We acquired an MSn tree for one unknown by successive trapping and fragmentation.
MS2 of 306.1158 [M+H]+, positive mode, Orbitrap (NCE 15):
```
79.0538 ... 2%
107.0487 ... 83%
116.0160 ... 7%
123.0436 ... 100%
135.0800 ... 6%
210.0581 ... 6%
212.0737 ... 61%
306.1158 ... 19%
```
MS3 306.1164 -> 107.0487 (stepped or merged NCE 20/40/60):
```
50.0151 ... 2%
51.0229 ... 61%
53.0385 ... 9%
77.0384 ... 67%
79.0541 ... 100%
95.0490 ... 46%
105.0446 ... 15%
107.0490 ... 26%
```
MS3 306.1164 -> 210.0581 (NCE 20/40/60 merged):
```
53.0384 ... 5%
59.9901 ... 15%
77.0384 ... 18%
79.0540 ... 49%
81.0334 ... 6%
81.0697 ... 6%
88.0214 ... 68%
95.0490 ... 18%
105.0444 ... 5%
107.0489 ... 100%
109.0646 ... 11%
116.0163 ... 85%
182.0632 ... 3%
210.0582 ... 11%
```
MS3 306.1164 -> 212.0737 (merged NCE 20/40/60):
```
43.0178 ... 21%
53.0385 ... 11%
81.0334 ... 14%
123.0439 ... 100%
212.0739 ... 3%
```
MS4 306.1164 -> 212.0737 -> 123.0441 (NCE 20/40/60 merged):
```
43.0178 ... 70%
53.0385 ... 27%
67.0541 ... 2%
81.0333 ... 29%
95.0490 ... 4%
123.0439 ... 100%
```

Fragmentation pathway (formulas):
C16H20NO3S+ -(C9H13NO2S)-> C7H7O+
C16H20NO3S+ -(C6H8O)-> C10H12NO2S+
C16H20NO3S+ -(C6H6O)-> C10H14NO2S+ -(C3H7NS)-> C7H7O2+
Formula: C16H19NO3S
Smiles: Cc1cc(C(=O)N2CCSC(c3ccco3)CC2)c(C)o1
